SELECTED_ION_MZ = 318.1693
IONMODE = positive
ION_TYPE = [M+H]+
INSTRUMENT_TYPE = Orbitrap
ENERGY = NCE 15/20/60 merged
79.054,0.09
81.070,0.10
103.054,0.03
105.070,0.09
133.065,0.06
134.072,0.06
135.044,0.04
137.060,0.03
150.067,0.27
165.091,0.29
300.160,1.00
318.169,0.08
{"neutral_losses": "H2O (water) to 300.160", "formula": "C18H23NO4", "smiles": "COc1ccc(CCN2C(=O)C3=C(CCCC3)C2O)cc1OC"}
